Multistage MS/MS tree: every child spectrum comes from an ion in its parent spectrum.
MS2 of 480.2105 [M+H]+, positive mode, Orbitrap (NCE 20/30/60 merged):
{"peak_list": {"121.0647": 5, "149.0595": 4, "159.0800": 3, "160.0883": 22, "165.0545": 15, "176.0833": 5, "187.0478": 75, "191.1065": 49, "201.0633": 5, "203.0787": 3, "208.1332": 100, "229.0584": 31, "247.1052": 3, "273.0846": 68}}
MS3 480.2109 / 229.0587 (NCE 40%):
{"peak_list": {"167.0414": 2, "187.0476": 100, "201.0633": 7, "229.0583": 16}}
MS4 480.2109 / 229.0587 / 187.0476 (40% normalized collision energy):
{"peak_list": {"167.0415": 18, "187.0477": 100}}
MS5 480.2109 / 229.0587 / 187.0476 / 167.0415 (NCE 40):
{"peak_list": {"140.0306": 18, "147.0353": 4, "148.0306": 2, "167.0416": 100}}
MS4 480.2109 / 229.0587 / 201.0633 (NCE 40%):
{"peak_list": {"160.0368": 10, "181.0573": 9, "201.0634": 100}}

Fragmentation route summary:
C24H29F3N3O4+, minus C14H21NO3 gives C10H8F3N2O+, minus C2H2O gives C8H6F3N2+, minus FH gives C8H5F2N2+
C24H29F3N3O4+, minus C14H21NO3 gives C10H8F3N2O+, minus CO gives C9H8F3N2+
Neutral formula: C24H28F3N3O4. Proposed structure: COc1ccc(C2CCCN2C(=O)Nc2cc(C(F)(F)F)ccc2N2CCOCC2)cc1OC.
